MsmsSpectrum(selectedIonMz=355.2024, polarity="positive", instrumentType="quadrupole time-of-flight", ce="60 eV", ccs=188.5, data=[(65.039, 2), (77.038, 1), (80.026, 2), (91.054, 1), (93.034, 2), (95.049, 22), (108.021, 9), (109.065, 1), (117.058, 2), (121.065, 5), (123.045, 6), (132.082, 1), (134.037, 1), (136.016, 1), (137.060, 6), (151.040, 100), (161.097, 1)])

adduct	[M+H]+
formula	C21H26N2O3
smiles	COc1ccc(C(=O)NCC2(c3ccccn3)CC2)c(OCC(C)C)c1
